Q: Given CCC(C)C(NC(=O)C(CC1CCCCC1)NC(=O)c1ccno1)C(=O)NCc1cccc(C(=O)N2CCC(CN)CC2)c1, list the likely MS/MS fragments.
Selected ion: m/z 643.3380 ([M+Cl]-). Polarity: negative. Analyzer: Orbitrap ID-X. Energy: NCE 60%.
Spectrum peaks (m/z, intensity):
97.004	32
111.020	14	C4H3N2O2-
114.092	5	C6H12NO-
122.097	14	C8H12N-
129.103	8	C6H13N2O-
139.087	13	C7H11N2O-
168.090	20
180.102	5
195.113	100
208.121	7
221.202	5	C14H25N2-
222.186	8	C14H24NO-
244.145	11	C14H18N3O-
246.160	8	C14H20N3O-
265.191	66
328.153	33
359.244	93	C20H31N4O2-
385.223	20
441.237	9
